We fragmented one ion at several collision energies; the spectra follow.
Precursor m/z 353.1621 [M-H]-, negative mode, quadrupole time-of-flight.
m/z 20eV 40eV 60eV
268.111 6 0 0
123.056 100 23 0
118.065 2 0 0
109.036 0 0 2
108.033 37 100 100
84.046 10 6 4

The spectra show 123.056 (C6H7N2O-) as the strongest signal at low energy, with 108.033 (C5H4N2O-) taking its place at high energy.
Q: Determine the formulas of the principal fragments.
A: 123.056 C6H7N2O-; 108.033 C5H4N2O-; 84.046 C4H6NO-
Q: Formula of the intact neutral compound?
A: C19H22N4O3
Q: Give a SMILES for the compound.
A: COc1ncccc1NC(=O)NC(CN1CCCC1=O)c1ccccc1
